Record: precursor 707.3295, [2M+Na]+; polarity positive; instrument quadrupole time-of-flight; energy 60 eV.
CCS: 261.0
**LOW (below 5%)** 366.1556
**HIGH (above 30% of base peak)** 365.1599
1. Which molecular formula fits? C18H22N4O3
2. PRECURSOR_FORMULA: C36H44N8NaO6+
